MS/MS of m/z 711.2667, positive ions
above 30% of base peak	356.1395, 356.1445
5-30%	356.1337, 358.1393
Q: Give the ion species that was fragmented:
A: [2M+H]+
Q: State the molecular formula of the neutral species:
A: C14H21N5O4S
Q: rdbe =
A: 7
Q: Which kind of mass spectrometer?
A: Bruker timsTOF Pro 2
Q: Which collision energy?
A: 20 eV
Q: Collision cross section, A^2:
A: 246.0
